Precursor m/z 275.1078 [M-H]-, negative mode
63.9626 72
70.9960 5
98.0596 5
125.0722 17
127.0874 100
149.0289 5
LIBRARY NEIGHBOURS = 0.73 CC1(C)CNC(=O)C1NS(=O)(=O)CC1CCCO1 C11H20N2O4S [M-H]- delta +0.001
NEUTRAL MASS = 276.1144
CANDIDATE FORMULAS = C11H20N2O4S (+2.5 ppm), C12H13FN6O (+5.8 ppm), C9H17FN6OS (-6.5 ppm), C11H20F4OS (-7.3 ppm), C11H21ClN4S (-8.9 ppm); 26 CHNOPSFCl formulas within 10 ppm
FORMULA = C11H20N2O4S
PRECURSOR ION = C11H19N2O4S-
FRAGMENTS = 127.0874 C6H11N2O-; 125.0722 C6H9N2O-; 98.0596 C5H8NO-; 70.9960 C3H3S-; 63.9626 O2S-
GROUPS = lactam, sulfonamide
SMILES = CC1(C)CNC(=O)C1NS(=O)(=O)CC1CCOC1
INSTRUMENT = Bruker timsTOF Pro 2
COLLISION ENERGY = 60 eV
